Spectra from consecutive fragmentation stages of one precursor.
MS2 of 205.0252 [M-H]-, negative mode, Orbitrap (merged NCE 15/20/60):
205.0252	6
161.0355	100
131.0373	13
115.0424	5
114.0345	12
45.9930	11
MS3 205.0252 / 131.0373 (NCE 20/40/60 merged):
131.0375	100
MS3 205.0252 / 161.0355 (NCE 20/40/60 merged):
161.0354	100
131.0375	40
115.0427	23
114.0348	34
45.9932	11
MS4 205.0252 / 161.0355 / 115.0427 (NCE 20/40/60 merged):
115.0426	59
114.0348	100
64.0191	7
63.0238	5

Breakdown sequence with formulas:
C9H5N2O4-, minus CNO3 gives C8H5NO-
C9H5N2O4-, minus CO2 gives C8H5N2O2-, minus NO2 gives C8H5N-
Q: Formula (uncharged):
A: C9H6N2O4
Q: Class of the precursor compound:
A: Indoles and derivatives / Indolecarboxylic acids and derivatives
Q: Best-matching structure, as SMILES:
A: O=C(O)c1cc2cccc([N+](=O)[O-])c2[nH]1
Q: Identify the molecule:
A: 7-Nitroindole-2-carboxylic acid
